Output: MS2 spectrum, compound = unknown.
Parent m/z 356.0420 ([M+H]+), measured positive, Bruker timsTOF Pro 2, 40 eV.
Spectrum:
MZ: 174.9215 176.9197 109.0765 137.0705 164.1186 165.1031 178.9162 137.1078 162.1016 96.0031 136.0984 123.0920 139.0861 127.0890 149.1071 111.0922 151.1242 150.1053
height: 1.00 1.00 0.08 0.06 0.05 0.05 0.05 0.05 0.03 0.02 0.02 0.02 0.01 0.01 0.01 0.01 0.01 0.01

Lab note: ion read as [M+H]+, so M = 356.0420 - 1.0073 = 355.0347 Da.
Elemental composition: C14H18BrN3OS, -1.9 ppm, RDBE 7.
Explained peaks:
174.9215 C5H4BrS+, loss of C9H15N3O
165.1031 C9H13N2O+, loss of C5H6BrNS
164.1186 C9H14N3+, loss of C5H5BrOS
162.1016 C9H12N3+, loss of C5H7BrOS
137.1078 C8H13N2+, loss of C6H6BrNOS
137.0705 C7H9N2O+, loss of C7H10BrNS
109.0765 C6H9N2+, loss of C8H10BrNOS
Substructure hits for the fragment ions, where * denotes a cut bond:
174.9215 *Cc1sccc1Br
165.1031 *C1CCOC1c1nccn1CC
109.0765 *C(*)c1nccn1CC
Matched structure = (2S,3S)-N-[(3-bromothiophen-2-yl)methyl]-2-(1-ethyl-1H-imidazol-2-yl)oxolan-3-amine, C14H18BrN3OS, CCn1ccnc1C1OCCC1NCc1sccc1Br
